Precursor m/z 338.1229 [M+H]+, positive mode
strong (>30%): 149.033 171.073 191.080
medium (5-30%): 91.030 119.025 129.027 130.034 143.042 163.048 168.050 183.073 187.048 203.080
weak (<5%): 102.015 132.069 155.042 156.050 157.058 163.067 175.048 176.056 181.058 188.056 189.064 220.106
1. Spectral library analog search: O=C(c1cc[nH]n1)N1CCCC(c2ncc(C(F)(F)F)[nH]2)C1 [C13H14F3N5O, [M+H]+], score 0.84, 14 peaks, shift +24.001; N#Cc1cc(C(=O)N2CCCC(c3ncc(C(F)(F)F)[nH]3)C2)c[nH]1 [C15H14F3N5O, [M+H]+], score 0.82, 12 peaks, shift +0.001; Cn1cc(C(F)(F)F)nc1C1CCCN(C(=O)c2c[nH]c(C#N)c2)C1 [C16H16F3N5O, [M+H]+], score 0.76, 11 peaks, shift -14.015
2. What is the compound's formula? C15H14F3N5O
3. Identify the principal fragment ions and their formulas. 203.080 C9H10F3N2+; 191.080 C8H10F3N2+; 163.048 C6H6F3N2+; 149.033 C5H4F3N2+; 119.025 C6H3N2O+
4. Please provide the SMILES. N#Cc1c[nH]c(C(=O)N2CCCC(c3ncc(C(F)(F)F)[nH]3)C2)c1
5. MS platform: Bruker timsTOF Pro 2
6. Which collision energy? 60 eV
7. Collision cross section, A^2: 178.8
